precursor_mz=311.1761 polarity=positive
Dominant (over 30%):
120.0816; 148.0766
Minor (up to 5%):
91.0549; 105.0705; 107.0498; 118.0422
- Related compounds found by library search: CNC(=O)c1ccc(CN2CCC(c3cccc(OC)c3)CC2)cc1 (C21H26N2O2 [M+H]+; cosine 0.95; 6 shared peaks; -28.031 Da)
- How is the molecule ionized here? [M+H]+
- Exact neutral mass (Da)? 310.1681
- Chemical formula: C19H22N2O2
- Assign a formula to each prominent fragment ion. 148.0766 C9H10NO+, 120.0816 C8H10N+, 105.0705 C8H9+
- Anyone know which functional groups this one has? amide, tertiary amine, benzene ring, morpholine
- Molecular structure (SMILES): CNC(=O)c1ccc(CN2CCOCC2c2ccccc2)cc1
- Which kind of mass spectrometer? Bruker timsTOF Pro 2
- Energy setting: 40 eV
- Collision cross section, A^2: 179.4
